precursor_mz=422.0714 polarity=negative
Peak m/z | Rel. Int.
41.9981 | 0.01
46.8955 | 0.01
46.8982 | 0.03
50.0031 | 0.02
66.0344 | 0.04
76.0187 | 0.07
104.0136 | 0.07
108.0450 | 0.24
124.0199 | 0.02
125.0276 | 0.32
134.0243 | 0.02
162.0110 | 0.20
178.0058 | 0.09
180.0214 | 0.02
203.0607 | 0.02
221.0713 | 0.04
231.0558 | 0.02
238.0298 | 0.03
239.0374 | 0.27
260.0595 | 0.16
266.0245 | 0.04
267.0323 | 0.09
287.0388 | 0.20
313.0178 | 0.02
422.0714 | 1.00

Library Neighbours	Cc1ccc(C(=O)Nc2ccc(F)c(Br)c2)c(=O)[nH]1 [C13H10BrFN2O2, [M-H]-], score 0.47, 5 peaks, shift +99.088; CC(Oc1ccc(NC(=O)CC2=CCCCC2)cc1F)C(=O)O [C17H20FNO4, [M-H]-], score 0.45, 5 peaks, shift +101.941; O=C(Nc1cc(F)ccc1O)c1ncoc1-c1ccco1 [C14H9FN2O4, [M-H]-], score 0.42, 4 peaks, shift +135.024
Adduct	[M-H]-
Candidate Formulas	C22H15ClFN3O3 (+0.2 ppm), C11H20ClF2N5O6S (-1.0 ppm), C14H19ClFN5O5S (+1.7 ppm), C10H18ClF3N7O4P (-2.8 ppm); 121 CHNOPSFCl formulas within 5 ppm
Formula	C22H15ClFN3O3
Fragments	287.0388 C15H9ClFN2O-; 267.0323 C15H8ClN2O-; 239.0374 C14H8ClN2-; 108.0450 C6H6NO-; 104.0136 C6H2NO-
Rdbe	16
Groups	amide; benzene ring; pyridine; aryl fluoride; aryl chloride
Smiles	Cc1ccc(C(=O)Nc2ccc(Oc3ccnc4cc(Cl)ccc34)c(F)c2)c(=O)[nH]1
Name	N-{4-[(7-chloroquinolin-4-yl)oxy]-3-fluorophenyl}-6-methyl-2-oxo-1,2-dihydropyridine-3-carboxamide
Instrument	Orbitrap ID-X
Collision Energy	NCE 20/45/60 merged
